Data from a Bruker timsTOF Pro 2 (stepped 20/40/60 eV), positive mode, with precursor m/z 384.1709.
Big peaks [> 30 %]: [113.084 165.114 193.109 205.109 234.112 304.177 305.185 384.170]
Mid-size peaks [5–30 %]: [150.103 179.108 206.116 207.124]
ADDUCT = [M+H]+
NEUTRAL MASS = 383.1627
PRECURSOR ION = C16H26N5O4S+
FRAGMENTS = 305.185 C15H23N5O2+; 304.177 C15H22N5O2+; 207.124 C10H15N4O+; 205.109 C10H13N4O+; 193.109 C9H13N4O+; 165.114 C8H13N4+; 150.103 C8H12N3+
FORMULA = C16H25N5O4S
RDBE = 7
GROUPS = amide, lactam, sulfonamide, pyrrolidine, pyrazole
SMILES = Cn1nccc1N1CCCC(N(CC(=O)N2CCCC2)S(C)(=O)=O)C1=O
NAME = N-[1-(1-methyl-1H-pyrazol-5-yl)-2-oxopiperidin-3-yl]-N-[2-oxo-2-(pyrrolidin-1-yl)ethyl]methanesulfonamide
